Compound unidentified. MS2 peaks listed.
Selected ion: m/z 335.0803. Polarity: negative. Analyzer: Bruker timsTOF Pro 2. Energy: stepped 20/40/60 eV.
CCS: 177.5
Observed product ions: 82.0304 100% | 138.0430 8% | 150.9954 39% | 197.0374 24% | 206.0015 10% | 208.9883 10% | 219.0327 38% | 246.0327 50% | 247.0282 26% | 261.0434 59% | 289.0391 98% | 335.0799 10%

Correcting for [M-H]-, the parent compound comes out at 335.0803 + 1.0073 = 336.0876 Da.
Mass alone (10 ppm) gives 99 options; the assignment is C16H17ClN2O4, error -0.3 ppm, RDBE 9.
Subformula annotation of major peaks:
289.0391 C14H10ClN2O3-, loss of ethanol (C2H6O)
261.0434 C13H10ClN2O2-, loss of C3H6O2
247.0282 C12H8ClN2O2-, loss of C4H8O2
246.0327 C13H9ClNO2-, loss of C3H7NO2
219.0327 C11H8ClN2O-, loss of C5H8O3
150.9954 C8H4ClO-, loss of C8H12N2O3
82.0304 C4H4NO-, loss of C12H12ClNO3
The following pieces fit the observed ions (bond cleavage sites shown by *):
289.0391 *C(=O)C(NC(=O)Cc1cc(C)on1)c1ccc(Cl)cc1
261.0434 *C(NC(=O)Cc1cc(C)on1)c1ccc(Cl)cc1
247.0282 *c1cc(CC(=O)NC(*)c2ccc(Cl)cc2)no1
150.9954 *C(=O)C(*)c1ccc(Cl)cc1
Pretty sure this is CCOC(=O)C(NC(=O)Cc1cc(C)on1)c1ccc(Cl)cc1 - formula checks out as C16H17ClN2O4.
Record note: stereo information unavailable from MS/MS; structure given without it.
